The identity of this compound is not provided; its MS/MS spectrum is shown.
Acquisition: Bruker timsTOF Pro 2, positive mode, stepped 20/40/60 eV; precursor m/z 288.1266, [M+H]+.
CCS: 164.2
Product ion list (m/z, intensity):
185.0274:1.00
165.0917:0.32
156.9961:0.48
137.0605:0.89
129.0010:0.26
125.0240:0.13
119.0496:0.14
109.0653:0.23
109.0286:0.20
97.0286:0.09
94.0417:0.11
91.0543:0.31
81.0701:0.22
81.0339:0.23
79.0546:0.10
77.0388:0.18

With [M+H]+ as the ion type, we get M = 288.1266 - 1.0073 = 287.1193.
10 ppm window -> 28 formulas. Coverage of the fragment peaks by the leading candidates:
C11H15F2N5O2 -0.2 ppm, 82%
C13H21NO4S +0.7 ppm, 100%
C12H19FN3O2P -2.0 ppm, 97%
C13H19ClFN3O -2.6 ppm, 90%
Coverage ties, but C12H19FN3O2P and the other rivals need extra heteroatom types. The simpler C13H21NO4S is right (+0.7 ppm; RDBE 4).
Main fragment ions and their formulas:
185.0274 C8H9O3S+, loss of C5H13NO
165.0917 C10H13O2+, loss of C3H9NO2S
137.0605 C8H9O2+, loss of C5H13NO2S
119.0496 C8H7O+, loss of C5H15NO3S
109.0653 C7H9O+, loss of C6H13NO3S
91.0543 C7H7+, loss of C6H15NO4S
77.0388 C6H5+, loss of C7H17NO4S; phenyl
Which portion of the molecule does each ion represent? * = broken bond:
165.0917 *c1cc(OCC)ccc1OCC
Hence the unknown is c1cc(OCC)cc(S(=O)(=O)NCCC)c1OCC, corresponding to C13H21NO4S.
